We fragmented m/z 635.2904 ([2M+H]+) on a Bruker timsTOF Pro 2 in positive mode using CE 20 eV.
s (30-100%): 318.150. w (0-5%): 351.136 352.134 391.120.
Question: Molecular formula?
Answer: C18H20FNO3
Question: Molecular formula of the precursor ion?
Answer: C36H41F2N2O6+
Question: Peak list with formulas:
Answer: 318.150 C18H21FNO3+
